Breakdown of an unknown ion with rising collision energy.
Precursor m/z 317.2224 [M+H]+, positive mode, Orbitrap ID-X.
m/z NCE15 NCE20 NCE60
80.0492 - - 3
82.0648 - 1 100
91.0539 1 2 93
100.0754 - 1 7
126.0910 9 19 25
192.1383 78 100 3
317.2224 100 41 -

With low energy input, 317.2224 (C19H29N2O2+) is the prominent product ion; with high energy input, 82.0648 (C5H8N+) is.
Question: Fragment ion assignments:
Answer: 192.1383 C12H18NO+, 126.0910 C7H12NO+, 91.0539 C7H7+, 82.0648 C5H8N+
Question: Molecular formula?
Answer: C19H28N2O2
Question: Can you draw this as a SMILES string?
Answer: O=C(CCC1CCNC1)N1CCC(COCc2ccccc2)C1
